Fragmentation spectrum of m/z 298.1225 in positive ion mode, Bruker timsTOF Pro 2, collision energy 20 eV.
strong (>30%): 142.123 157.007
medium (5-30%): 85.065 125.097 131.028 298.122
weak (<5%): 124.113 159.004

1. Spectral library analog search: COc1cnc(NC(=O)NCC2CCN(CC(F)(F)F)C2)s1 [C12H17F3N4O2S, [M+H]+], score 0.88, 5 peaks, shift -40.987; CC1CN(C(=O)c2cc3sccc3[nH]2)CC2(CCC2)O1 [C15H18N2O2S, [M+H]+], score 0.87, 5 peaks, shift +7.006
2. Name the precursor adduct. [M+H]+
3. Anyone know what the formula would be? C13H19N3O3S
4. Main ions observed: 157.007 C5H5N2O2S+, 142.123 C8H16NO+, 131.028 C4H7N2OS+
5. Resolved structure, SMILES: COc1cnc(NC(=O)NC2(C3CCCCO3)CC2)s1
6. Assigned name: 1-(5-methoxy-1,3-thiazol-2-yl)-3-[1-(oxan-2-yl)cyclopropyl]urea
